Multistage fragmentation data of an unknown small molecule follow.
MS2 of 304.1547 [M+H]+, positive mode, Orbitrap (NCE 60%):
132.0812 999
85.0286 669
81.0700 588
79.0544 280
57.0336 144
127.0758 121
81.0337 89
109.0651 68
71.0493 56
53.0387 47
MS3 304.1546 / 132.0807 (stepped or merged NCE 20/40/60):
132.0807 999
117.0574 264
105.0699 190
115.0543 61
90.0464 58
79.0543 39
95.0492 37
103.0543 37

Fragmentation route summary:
C17H22NO4+, minus C8H12O4 gives C9H10N+
FORMULA: C17H21NO4
SMILES: O=C(O)C1c2ccccc2CCN1C(=O)CCC1CCCO1
